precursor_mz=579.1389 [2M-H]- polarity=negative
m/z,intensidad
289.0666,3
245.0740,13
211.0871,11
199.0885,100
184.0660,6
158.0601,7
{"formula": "C14H14N2O3S", "precursor_ion": "C28H27N4O6S2-", "fragments": "199.0885 C12H11N2O-", "smiles": "O=C(NC1(C(=O)O)CCSC1)c1ccc2cc[nH]c2c1", "instrument": "Bruker timsTOF Pro 2", "collision_energy": "60 eV", "ccs": "244.6"}
